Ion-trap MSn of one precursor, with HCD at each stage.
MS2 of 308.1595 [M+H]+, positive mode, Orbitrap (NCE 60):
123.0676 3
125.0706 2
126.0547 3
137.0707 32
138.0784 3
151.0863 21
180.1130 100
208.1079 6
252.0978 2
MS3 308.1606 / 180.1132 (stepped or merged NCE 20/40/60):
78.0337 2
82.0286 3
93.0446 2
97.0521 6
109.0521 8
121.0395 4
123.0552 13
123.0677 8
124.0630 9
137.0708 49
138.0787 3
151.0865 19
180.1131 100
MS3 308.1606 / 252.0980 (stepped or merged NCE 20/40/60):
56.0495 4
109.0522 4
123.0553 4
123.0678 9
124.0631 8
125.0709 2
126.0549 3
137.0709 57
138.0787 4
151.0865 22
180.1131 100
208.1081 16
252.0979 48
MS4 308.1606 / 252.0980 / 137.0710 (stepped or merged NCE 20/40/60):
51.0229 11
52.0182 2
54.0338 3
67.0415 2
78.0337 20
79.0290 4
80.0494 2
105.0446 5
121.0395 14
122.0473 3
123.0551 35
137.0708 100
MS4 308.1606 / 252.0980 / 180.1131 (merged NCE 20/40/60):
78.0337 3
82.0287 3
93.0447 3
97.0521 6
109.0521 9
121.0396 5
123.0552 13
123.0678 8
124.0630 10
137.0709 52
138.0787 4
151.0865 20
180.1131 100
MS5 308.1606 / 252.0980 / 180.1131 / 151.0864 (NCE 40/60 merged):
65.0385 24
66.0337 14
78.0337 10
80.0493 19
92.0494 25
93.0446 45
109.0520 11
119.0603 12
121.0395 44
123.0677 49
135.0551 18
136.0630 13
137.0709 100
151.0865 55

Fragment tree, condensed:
C15H22N3O4+, minus C6H8O3 gives C9H14N3O+
C15H22N3O4+, minus C4H8 gives C11H14N3O4+, minus C4H5NO3 gives C7H9N2O+
C15H22N3O4+, minus C4H8 gives C11H14N3O4+, minus C2O3 gives C9H14N3O+, minus CH3N gives C8H11N2O+
- Determine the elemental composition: C15H21N3O4
- Which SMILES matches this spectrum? COc1cc(N2CCN(C(=O)OC(C)(C)C)CC2=O)ccn1
